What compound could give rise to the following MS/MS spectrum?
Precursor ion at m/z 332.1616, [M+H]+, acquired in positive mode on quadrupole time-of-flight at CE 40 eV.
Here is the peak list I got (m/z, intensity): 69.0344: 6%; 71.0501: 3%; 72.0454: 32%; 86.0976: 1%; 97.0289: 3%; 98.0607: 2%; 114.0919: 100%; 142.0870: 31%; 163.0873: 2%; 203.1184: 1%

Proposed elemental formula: C17H21N3O4. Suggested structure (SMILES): COc1cc(C)cc(-c2noc(C3CCC(C(=O)N(C)C)O3)n2)c1.
